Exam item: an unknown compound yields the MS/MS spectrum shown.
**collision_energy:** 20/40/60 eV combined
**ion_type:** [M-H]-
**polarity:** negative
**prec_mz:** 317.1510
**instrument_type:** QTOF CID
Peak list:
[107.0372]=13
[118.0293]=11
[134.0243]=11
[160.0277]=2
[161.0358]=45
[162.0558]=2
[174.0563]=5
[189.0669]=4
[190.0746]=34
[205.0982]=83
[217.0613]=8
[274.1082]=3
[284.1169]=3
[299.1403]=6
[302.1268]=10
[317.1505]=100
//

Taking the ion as [M-H]-, the neutral mass is 317.1510 + 1.0073 = 318.1583 Da.
With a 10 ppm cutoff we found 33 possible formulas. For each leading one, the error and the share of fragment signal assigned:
C17H22N2O4 +1.0 ppm, 100%
C8H21F3N8S +6.5 ppm, 75%
C13H18N8O2 +9.4 ppm, 91%
Preferred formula C17H22N2O4 -- +1.0 ppm, RDBE 8, strongest fragment support.
Which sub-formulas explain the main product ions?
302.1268 C16H18N2O4-, loss of a methyl radical (CH3)
299.1403 C17H19N2O3-, loss of water (H2O)
217.0613 C11H9N2O3-, loss of C6H12O
205.0982 C11H13N2O2-, loss of C6H8O2
190.0746 C10H10N2O2-, loss of C7H11O2
189.0669 C10H9N2O2-, loss of C7H12O2
174.0563 C10H8NO2-, loss of C7H13NO2
161.0358 C8H5N2O2-, loss of C9H16O2
118.0293 C7H4NO-, loss of C10H17NO3
Product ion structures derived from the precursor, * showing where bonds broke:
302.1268 *Oc1ccc(NC(=O)CC2CCCO2)c(C(=O)NC2CC2)c1
299.1403 *CCCC(*)CC(=O)Nc1ccc(OC)cc1C(=O)NC1CC1
217.0613 *Oc1ccc(NC(*)=O)c(C(=O)NC2CC2)c1
205.0982 *Nc1ccc(OC)cc1C(=O)NC1CC1
Verdict: COc1ccc(NC(=O)CC2CCCO2)c(C(=O)NC2CC2)c1 (formula C17H22N2O4).
